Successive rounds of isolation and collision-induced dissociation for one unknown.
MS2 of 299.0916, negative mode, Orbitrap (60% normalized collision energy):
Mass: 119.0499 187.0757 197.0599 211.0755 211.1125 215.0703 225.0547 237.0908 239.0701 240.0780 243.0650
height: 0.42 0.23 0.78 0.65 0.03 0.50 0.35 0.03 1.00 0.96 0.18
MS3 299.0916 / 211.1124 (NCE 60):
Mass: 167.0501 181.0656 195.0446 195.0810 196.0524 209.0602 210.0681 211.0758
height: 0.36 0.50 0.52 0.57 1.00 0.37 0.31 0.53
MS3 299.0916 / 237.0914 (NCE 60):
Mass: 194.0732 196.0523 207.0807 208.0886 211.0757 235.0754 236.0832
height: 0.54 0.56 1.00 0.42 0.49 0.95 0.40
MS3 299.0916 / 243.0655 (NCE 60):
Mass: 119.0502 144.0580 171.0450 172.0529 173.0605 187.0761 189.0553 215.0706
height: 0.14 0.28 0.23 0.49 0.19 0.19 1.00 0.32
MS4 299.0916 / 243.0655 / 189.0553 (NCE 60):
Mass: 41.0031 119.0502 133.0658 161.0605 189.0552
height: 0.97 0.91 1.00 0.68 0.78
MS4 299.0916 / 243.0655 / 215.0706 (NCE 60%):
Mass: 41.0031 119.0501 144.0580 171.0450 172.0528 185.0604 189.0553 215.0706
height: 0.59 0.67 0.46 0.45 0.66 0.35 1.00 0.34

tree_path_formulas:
C17H15O5-, minus C2O4 gives C15H15O-
C17H15O5-, minus CH2O3 gives C16H13O2-
C17H15O5-, minus C3H4O gives C14H11O4-, minus C3H2O gives C11H9O3-
C17H15O5-, minus C3H4O gives C14H11O4-, minus CO gives C13H11O3-
Question: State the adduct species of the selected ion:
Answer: [M-H]-
Question: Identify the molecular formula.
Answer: C17H16O5
Question: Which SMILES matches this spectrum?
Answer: Cc1cc(O)c(C)c2c1Oc1c(C)c(O)cc(C)c1C(=O)O2
